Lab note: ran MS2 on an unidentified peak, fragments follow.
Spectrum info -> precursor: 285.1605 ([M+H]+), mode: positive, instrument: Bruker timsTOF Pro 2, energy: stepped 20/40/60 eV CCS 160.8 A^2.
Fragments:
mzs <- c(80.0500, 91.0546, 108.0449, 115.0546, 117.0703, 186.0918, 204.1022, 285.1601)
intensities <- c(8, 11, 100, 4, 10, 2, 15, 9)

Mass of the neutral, [M+H]+ basis: 285.1605 - 1.0073 = 284.1532 Da
Against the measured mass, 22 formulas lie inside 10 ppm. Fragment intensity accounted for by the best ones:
C14H21FN2O3 -1.4 ppm, 86%
C17H20N2O2 +2.6 ppm, 100%
C12H21ClN6 +5.6 ppm, 97%
C10H17FN8O +8.1 ppm, 100%
Coverage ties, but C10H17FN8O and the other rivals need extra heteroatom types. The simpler C17H20N2O2 is right (+2.6 ppm; RDBE 9).
Fragment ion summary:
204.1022 C12H14NO2+, loss of C5H7N
117.0703 C9H9+, loss of C8H12N2O2
108.0449 C6H6NO+, loss of C11H15NO
91.0546 C7H7+, loss of C10H14N2O2; benzyl/tropylium
80.0500 C5H6N+, loss of C12H15NO2
Putative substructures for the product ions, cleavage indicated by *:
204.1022 *C(=O)N1CCOCC1Cc1ccccc1
117.0703 *CC(*)Cc1ccccc1
108.0449 *C(=O)c1cccn1C
91.0546 *Cc1ccccc1
This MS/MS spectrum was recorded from Cn1cccc1C(=O)N1CCOCC1Cc1ccccc1, which has the formula C17H20N2O2.
